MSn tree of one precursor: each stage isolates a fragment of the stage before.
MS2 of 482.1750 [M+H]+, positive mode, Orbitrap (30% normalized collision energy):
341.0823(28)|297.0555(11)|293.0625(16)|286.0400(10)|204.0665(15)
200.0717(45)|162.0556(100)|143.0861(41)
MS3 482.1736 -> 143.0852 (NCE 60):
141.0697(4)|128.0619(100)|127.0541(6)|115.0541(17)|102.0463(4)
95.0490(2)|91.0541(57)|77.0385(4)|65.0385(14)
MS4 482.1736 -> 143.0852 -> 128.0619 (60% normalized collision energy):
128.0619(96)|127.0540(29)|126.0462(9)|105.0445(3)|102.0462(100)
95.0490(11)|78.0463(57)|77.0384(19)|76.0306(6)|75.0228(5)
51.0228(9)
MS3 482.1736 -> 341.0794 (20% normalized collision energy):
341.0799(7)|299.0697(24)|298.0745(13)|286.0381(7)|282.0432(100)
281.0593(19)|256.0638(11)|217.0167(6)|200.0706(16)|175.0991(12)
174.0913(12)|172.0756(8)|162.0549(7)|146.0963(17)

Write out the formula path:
C25H28N3O5S+ -(C14H17N3O5S)-> C11H11+ -(CH3)-> C10H8+
FORMULA	C25H27N3O5S
NAME	N-(3-ETHYL-4-{4-METHOXY-3-[(4-PHENYL-1,2,3,6-TETRAHYDROPYRIDIN-1-YL)SULFONYL]PHENYL}-1,2-OXAZOL-5-YL)ACETAMIDE
SMILES	CCc1noc(NC(C)=O)c1-c1ccc(OC)c(S(=O)(=O)N2CC=C(c3ccccc3)CC2)c1
